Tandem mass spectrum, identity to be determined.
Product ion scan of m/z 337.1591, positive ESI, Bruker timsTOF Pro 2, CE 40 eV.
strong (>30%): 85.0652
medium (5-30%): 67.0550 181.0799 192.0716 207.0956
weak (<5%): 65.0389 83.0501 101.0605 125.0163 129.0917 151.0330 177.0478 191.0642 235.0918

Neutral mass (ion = [M+H]+): 337.1591 - 1.0073 = 336.1518 Da.
Accurate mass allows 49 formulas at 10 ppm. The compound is C17H24N2O3S (+3.2 ppm, 7 rings plus double bonds).
The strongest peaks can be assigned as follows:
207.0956 C11H15N2S+, loss of C6H10O3
192.0716 C10H12N2S+, loss of C7H13O3
181.0799 C9H13N2S+, loss of C8H12O3
85.0652 C5H9O+, loss of C12H16N2O2S
67.0550 C5H7+, loss of C12H18N2O3S
Pretty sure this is CC(OCC1CCCO1)C(=O)Nc1cc(C(C)(C)C)sc1C#N - formula checks out as C17H24N2O3S.
